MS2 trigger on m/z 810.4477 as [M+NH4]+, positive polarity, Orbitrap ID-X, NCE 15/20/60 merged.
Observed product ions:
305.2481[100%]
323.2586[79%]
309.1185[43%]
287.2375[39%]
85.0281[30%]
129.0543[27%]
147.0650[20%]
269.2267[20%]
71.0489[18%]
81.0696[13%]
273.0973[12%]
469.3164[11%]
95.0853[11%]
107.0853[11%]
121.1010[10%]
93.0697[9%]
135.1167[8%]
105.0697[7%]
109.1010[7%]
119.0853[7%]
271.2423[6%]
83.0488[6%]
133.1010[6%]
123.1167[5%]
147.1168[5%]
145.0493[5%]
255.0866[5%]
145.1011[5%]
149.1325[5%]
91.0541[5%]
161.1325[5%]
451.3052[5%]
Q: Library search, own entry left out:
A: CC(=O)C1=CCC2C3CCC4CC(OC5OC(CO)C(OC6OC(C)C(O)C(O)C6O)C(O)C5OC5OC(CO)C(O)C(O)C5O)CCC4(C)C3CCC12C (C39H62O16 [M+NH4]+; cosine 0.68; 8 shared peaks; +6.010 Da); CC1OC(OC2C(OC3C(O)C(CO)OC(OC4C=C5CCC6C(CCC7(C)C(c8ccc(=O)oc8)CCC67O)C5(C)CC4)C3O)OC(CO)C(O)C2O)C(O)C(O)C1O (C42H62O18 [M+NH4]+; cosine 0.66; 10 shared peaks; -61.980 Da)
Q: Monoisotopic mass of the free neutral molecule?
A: 792.4144
Q: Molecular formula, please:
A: C38H64O17
Q: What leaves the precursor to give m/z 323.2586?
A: C18H33NO14
Q: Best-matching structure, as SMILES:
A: CC1OC(OC2C(CO)OC(OC3CCC4(C)C5CCC(C)(C(CO)OC6OC(CO)C(O)C(O)C6O)CC5=CCC4C3(C)C)C(O)C2O)C(O)C(O)C1O
